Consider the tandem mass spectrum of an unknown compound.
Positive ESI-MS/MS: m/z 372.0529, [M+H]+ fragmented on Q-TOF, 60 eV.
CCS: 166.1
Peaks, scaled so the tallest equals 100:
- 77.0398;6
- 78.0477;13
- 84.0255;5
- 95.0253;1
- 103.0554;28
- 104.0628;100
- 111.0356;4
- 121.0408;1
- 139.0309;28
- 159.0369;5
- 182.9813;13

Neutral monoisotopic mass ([M+H]+): 372.0529 - 1.0073 = 371.0456 Da
Allowing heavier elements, C15H16BrF2N3O fits at +3.1 ppm (RDBE 8).
Formulas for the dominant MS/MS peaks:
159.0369 C6H5F2N2O+, loss of C9H12BrN
139.0309 C6H4FN2O+, loss of C9H13BrFN
111.0356 C5H4FN2+, loss of C10H13BrFNO
Fragment-to-structure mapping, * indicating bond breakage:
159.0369 *C(=O)c1ccnn1CC(F)F
The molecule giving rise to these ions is c1ccc(Br)cc1CCN(C)C(=O)c1ccnn1CC(F)F (C15H16BrF2N3O).
